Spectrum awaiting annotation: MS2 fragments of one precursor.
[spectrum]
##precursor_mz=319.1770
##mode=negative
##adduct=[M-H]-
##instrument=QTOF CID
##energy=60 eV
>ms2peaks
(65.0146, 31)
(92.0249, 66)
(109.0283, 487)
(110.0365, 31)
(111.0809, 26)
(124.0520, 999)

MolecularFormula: C16H24N4O3. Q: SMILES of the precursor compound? COc1nccc(NC(=O)N2CCOC(C3CCCCC3)C2)n1.
